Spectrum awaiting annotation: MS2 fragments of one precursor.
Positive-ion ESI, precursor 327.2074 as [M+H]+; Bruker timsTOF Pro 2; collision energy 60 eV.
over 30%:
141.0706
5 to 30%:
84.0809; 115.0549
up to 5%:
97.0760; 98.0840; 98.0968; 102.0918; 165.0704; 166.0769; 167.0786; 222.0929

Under [M+H]+, neutral M equals 327.2074 - 1.0073 = 326.2001 Da.
10 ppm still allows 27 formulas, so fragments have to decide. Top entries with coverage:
C13H26N8S 0.0 ppm, 29%
C20H26N2O2 +2.1 ppm, 98%
C10H24F2N8O2 +3.4 ppm, 81%
With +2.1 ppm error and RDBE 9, C20H26N2O2 fits the fragments better than the alternatives.
Annotated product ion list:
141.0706 C11H9+, loss of C9H18N2O2
102.0918 C5H12NO+, loss of C15H15NO
84.0809 C5H10N+, loss of C15H17NO2
Spectrum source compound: CC(O)CN1CCN(C(=O)Cc2cccc3ccccc23)CC1C, C20H26N2O2.
The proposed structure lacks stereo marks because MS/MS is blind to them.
